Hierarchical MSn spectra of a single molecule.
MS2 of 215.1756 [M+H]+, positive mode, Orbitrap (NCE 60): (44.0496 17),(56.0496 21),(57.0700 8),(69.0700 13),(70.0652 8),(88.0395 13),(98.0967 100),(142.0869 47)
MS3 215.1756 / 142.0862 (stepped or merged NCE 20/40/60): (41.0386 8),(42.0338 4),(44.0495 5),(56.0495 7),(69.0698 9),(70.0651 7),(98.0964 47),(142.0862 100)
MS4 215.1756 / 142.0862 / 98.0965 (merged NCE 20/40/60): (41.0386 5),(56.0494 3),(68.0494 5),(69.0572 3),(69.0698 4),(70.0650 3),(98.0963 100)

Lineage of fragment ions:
C11H23N2O2+, minus C4H11N gives C7H12NO2+, minus CO2 gives C6H12N+
1. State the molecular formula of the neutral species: C11H22N2O2
2. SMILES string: CC(C)(C)OC(=O)N1CCC(CN)CC1
